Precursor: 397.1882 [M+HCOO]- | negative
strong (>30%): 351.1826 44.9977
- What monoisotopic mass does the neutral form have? 352.1899
- Identify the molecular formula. C20H24N4O2
- Compute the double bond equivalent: 11
- Can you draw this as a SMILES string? O=C(Nc1cc2n(n1)CCC2)c1cccc(NC(=O)C2CCCCC2)c1
- Identity: 3-cyclohexaneamido-N-{4H,5H,6H-pyrrolo[1,2-b]pyrazol-2-yl}benzamide
- MS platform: Orbitrap ID-X
- Which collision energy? 20% (normalized)
